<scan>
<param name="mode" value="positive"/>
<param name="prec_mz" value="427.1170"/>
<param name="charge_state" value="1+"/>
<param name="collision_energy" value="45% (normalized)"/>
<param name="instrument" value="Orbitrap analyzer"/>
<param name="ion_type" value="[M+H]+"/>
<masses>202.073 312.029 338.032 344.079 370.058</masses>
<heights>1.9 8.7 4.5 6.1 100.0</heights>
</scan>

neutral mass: 426.1095
candidate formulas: C21H19ClN4O4 (+0.6 ppm), C16H19ClF4N4O3 (+3.6 ppm), C19H15F5N4O2 (-4.2 ppm); 133 CHNOPSFCl formulas within 5 ppm
formula: C21H19ClN4O4
rdbe: 14
groups: amide; methoxy; urea; benzene ring; pyridine; aryl chloride
smiles: COc1cc2nccc(Oc3ccc(NC(=O)NC4CC4)c(Cl)c3)c2cc1C(N)=O
name: Lenvatinib
